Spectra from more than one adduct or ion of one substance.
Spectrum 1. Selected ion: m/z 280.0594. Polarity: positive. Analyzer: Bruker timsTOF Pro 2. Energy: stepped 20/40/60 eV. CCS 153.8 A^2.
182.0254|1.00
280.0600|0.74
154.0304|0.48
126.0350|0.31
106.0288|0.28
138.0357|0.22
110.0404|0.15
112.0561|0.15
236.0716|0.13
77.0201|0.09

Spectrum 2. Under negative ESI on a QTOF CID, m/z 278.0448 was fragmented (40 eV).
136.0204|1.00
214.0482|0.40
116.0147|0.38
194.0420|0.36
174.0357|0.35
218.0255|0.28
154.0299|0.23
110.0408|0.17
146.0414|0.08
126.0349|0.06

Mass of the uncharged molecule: 279.0521 from 280.0594 as [M+H]+, 279.0521 from 278.0448 as [M-H]-.
Neutral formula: C11H9F4NO3. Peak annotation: from the [M+H]+ precursor, 182.0254 C8H5FNO3+; 154.0304 C7H5FNO2+; 126.0350 C6H5FNO+; 110.0404 C6H5FN+; 106.0288 C6H4NO+. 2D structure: CC(C(=O)Nc1ccc(C(=O)O)cc1F)C(F)(F)F.
